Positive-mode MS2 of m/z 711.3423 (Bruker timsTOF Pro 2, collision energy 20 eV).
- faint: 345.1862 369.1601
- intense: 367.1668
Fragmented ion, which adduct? [2M+Na]+. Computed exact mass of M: 344.1770. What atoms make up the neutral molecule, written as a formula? C16H28N2O4S.
